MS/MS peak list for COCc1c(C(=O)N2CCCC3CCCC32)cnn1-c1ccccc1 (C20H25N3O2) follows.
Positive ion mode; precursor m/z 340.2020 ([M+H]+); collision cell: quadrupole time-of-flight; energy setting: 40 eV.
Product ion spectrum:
308.1770   304 <C19H22N3O+>, 212.0830   35 <C12H10N3O+>,
185.0719   999 <C11H9N2O+>, 183.0560   308 <C11H7N2O+>,
157.0768   66 <C10H9N2+>, 130.0658   28,
124.1119   29 <C8H14N+>, 123.1049   49 <C8H13N+>,
122.0971   21 <C8H12N+>
